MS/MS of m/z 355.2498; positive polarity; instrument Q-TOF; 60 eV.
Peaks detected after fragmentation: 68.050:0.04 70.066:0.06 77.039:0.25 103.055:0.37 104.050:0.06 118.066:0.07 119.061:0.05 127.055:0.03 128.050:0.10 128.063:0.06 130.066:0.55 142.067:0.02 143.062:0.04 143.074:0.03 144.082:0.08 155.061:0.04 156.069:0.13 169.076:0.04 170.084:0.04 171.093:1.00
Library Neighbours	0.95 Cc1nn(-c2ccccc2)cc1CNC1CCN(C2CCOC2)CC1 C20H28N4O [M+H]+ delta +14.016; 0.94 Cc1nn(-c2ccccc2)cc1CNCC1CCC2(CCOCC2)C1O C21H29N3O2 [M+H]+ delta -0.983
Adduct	[M+H]+
Candidate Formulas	C21H30N4O (+1.6 ppm), C11H31FN10S (-3.6 ppm), C17H36ClFN2O2 (-6.8 ppm), C14H35N4O4P (+8.3 ppm); 23 CHNOPSFCl formulas within 10 ppm
Formula	C21H30N4O
Diagnostic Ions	77.039 = phenyl
Smiles	c1(-n2cc(CNC3CCN(CC4CCCO4)CC3)c(C)n2)ccccc1
Name	N-[(3-methyl-1-phenyl-1H-pyrazol-4-yl)methyl]-1-[(oxolan-2-yl)methyl]piperidin-4-amine
